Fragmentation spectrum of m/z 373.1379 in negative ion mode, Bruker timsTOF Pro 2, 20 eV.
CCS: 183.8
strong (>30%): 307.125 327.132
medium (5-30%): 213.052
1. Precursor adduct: [M+HCOO]-
2. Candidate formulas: C16H19F3N2O2 (-0.5 ppm), C11H25N2O7P (-0.7 ppm), C11H25FN4O2S2 (-1.8 ppm), C13H26ClFN2O2S (+2.9 ppm); 47 CHNOPSFCl formulas within 10 ppm
3. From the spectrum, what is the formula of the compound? C16H19F3N2O2
4. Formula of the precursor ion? C17H20F3N2O4-
5. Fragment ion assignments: 327.132 C16H18F3N2O2-; 307.125 C16H17F2N2O2-
6. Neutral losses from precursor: CH2O2 (formic acid from the adduct) to 327.132
7. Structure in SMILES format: CC(CC(=O)N1CCC(C(N)=O)C1)c1ccc(C(F)(F)F)cc1
